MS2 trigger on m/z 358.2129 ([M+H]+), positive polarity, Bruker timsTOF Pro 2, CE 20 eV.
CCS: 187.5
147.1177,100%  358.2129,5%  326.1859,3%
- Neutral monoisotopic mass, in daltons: 357.2052
- Formulas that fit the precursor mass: C11H29FN7O3P (+0.8 ppm), C20H27N3O3 (+1.1 ppm), C17H31ClF3NO (+2.8 ppm), C14H28N7O2P (+4.0 ppm), C10H28FN9O2S (-4.1 ppm); 40 CHNOPSFCl formulas within 10 ppm
- Top-ranked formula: C20H27N3O3
- Structural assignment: n1(CCOC)nc(C(=O)N(C)Cc2ccc(C(C)(C)C)cc2)ccc1=O
